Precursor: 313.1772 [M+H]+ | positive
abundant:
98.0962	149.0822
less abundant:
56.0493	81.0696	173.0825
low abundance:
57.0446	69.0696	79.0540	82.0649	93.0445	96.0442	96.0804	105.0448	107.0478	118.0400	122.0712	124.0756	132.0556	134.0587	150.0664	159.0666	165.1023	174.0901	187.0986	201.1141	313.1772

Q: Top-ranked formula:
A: C16H20N6O
Q: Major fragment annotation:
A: 173.0825 C9H9N4+; 149.0822 C7H9N4+; 134.0587 C6H6N4+; 124.0756 C7H10NO+; 98.0962 C6H12N+; 82.0649 C5H8N+; 81.0696 C6H9+; 56.0493 C3H6N+
Q: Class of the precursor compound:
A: N-acylpiperidines
Q: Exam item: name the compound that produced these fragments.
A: Tofacitinib
Q: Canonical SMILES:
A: CC1CCN(C(=O)CC#N)CC1N(C)c1ncnc2[nH]ccc12
Q: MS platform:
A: Orbitrap ID-X
Q: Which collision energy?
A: NCE 60%
